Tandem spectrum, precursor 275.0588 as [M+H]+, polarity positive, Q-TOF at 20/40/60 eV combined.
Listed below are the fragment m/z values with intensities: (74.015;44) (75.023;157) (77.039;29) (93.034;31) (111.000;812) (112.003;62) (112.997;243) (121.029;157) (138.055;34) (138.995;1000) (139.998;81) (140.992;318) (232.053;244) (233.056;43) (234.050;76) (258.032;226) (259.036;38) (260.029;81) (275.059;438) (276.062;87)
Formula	C14H11ClN2O2
Groups	amide; benzene ring; aryl chloride
Smiles	NC(=O)c1ccc(NC(=O)c2ccc(Cl)cc2)cc1
Name	4-(4-chlorobenzamido)benzamide
